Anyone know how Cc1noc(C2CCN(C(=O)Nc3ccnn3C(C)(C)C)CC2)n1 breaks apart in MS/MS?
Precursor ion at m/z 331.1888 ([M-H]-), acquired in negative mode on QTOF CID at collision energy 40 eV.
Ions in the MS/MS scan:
MINOR (up to 5%)	97.077,331.190
INTERMEDIATE (5 to 30%)	82.041,96.033,122.048,150.068,166.098
DOMINANT (over 30%)	108.020
